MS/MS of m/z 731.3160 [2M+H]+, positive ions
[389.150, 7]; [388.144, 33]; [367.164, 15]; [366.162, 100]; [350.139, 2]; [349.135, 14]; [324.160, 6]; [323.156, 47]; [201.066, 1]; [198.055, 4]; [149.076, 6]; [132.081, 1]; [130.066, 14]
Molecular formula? C21H20FN3O2. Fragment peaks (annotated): 349.135 C21H18FN2O2+; 323.156 C20H20FN2O+; 198.055 C12H8NO2+; 149.076 C10H10F+; 130.066 C9H8N+. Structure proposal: NC(=O)c1cn(CC(=O)N2CCCC2c2ccc(F)cc2)c2ccccc12. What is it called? 1-{2-[2-(4-fluorophenyl)pyrrolidin-1-yl]-2-oxoethyl}-1H-indole-3-carboxamide. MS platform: Bruker timsTOF Pro 2. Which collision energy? 20/40/60 eV combined. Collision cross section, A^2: 263.5.
